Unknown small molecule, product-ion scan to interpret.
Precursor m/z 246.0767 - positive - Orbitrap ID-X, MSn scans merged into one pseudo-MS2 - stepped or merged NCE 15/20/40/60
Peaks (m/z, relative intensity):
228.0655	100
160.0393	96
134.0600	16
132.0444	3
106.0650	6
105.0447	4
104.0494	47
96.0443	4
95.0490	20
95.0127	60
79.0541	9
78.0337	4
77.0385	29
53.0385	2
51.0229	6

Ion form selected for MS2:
[M+H]+
Q: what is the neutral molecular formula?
C13H11NO4
In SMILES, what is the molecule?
Cc1cccc(C(=O)O)c1NC(=O)c1ccco1
